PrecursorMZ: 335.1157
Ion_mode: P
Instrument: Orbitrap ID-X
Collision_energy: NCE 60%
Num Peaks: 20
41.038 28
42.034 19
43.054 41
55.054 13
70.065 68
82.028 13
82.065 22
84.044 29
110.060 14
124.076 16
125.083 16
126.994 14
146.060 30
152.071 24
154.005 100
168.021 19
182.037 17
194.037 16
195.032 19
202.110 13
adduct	[M+H]+
neutral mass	334.1084
precursor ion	C17H20ClN2O3+
fragments	154.005 C7H5ClNO+, 152.071 C8H10NO2+, 146.060 C9H8NO+, 84.044 C4H6NO+, 82.065 C5H8N+, 43.054 C3H7+, 42.034 C2H4N+, 41.038 C3H5+
formula	C17H19ClN2O3
groups	amide; benzene ring; aryl chloride
smiles	c1(C(=O)N2CC(C)Oc3c(Cl)cccc32)oc(C(C)C)nc1C
